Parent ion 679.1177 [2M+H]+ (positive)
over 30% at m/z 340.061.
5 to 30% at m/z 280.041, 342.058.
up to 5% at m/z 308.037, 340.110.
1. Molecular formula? C15H15Cl2N3O2
2. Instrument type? Bruker timsTOF Pro 2
3. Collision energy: stepped 20/40/60 eV
4. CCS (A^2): 262.4
